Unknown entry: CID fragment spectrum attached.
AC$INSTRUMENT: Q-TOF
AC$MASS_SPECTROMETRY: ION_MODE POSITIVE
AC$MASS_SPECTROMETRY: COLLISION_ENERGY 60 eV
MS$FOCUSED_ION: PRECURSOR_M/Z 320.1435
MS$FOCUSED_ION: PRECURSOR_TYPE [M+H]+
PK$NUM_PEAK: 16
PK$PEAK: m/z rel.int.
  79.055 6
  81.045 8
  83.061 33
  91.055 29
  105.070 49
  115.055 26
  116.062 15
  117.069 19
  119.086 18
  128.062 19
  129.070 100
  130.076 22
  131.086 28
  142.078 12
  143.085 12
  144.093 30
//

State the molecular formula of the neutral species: C16H21N3O2S. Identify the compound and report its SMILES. Cc1cccc2c1CC(C)(C)N(S(=O)(=O)c1ccnn1C)C2.
